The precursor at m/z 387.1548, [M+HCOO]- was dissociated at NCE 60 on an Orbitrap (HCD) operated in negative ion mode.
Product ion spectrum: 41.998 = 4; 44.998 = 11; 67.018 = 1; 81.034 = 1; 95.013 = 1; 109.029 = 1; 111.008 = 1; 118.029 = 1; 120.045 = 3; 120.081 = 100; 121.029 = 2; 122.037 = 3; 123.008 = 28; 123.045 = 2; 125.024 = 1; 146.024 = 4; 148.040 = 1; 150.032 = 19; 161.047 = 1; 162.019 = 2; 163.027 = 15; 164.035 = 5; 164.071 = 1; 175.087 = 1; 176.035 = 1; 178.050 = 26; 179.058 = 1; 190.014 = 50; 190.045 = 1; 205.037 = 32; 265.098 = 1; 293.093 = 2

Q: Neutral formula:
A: C19H22N2O4
Q: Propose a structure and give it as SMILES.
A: COc1ccc(C(=O)NCC(=O)Nc2cc(C)cc(C)c2)cc1OC
